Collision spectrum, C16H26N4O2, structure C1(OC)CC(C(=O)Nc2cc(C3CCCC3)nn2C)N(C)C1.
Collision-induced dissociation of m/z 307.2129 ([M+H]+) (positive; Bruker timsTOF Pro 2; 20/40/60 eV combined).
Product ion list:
82.066 70%, 98.072 2%, 114.092 100%, 166.135 21%, 307.214 61%
